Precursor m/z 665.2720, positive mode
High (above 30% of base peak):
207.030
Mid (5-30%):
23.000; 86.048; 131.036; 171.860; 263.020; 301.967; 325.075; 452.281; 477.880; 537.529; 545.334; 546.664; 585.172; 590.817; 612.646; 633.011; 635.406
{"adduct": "[2M+Na]+", "formula": "C17H23NO3S", "instrument": "Bruker timsTOF Pro 2", "collision_energy": "40 eV", "ccs": "232.3"}
